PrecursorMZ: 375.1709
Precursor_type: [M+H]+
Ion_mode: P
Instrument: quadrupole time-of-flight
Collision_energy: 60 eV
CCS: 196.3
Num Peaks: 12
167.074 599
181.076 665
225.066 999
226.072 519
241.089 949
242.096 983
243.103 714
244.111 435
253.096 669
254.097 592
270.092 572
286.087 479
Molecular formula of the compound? C23H22N2O3
Which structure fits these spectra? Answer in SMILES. CCN1CC(=Cc2cccc(OC)c2)c2nc3ccccc3c(C(=O)O)c2C1
